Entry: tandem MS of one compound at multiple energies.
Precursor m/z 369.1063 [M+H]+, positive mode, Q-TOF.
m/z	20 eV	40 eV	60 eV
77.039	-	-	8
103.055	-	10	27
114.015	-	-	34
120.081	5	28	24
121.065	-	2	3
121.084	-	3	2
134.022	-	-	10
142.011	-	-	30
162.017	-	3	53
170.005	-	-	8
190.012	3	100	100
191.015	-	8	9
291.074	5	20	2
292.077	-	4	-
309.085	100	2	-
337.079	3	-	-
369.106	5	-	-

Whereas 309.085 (C15H12F3N2O2+) is the most intense fragment under gentle conditions, 190.012 (C7H3F3NO2+) prevails under harsh ones.
Q: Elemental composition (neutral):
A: C17H15F3N2O4
Q: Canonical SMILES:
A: COC(=O)C(Cc1ccccc1)NC(=O)c1ccc(C(F)(F)F)[nH]c1=O
